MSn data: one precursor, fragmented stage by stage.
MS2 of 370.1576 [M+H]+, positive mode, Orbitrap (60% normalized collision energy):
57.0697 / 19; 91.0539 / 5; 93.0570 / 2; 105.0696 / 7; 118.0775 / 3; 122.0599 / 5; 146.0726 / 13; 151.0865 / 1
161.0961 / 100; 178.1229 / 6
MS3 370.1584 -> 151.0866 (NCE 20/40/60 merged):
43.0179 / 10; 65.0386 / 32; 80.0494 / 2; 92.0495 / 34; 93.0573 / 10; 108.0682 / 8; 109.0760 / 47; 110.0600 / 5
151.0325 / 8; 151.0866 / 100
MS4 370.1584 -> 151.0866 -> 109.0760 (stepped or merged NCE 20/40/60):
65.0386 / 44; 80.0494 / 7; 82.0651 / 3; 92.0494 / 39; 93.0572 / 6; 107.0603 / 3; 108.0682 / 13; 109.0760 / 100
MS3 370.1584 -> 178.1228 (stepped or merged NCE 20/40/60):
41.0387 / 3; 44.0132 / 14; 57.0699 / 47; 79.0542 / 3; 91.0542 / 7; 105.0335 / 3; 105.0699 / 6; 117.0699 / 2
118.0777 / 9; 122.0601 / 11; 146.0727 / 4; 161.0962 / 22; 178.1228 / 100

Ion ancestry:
C20H24N3O2S+ -(C12H13NOS)-> C8H11N2O+ -(C2H2O)-> C6H9N2+
C20H24N3O2S+ -(C9H8N2OS)-> C11H16NO+
Candidate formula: C20H23N3O2S
Which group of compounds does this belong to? Benzenoids > Benzene and substituted derivatives > N-phenylthioureas
Exam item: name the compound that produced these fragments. Tenovin-1
Elucidated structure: CC(=O)Nc1ccc(NC(=S)NC(=O)c2ccc(C(C)(C)C)cc2)cc1
